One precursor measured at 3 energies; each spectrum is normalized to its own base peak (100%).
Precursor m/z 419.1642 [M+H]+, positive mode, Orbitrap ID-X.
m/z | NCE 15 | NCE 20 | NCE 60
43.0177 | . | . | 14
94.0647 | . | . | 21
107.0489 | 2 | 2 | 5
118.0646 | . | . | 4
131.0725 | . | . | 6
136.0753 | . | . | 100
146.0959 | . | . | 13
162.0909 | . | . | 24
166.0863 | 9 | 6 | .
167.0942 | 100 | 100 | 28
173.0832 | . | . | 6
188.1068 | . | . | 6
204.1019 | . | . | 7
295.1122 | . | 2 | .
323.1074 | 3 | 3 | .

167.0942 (C9H13NO2+) dominates at low energy and 136.0753 (C8H10NO+) at high energy.
fragments	167.0942 C9H13NO2+; 162.0909 C10H12NO+; 146.0959 C10H12N+; 136.0753 C8H10NO+; 94.0647 C6H8N+; 43.0177 C2H3O+
formula	C21H26N2O5S
smiles	CC(=O)N1CCc2ccc(S(=O)(=O)N3CCOCC3c3ccc(C)o3)cc2CC1
